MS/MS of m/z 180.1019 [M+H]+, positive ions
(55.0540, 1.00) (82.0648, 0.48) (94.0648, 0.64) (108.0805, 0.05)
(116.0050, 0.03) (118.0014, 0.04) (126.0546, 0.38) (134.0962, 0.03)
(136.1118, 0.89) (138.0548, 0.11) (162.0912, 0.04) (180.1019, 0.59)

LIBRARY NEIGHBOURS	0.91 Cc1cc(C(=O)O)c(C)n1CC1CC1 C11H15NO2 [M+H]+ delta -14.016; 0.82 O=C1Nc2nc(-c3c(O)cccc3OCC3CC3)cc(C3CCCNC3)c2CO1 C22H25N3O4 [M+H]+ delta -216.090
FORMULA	C10H13NO2
FRAGMENTS	136.1118 C9H14N+; 126.0546 C6H8NO2+; 94.0648 C6H8N+; 82.0648 C5H8N+; 55.0540 C4H7+
SMILES	O=C(O)c1ccn(CC2CC2)c1C
INSTRUMENT	Orbitrap ID-X
COLLISION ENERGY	NCE 20
